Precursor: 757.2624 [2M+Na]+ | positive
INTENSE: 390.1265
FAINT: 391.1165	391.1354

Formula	C15H16F3N7O
Instrument	Bruker timsTOF Pro 2
Collision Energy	20 eV
Ccs	252.8
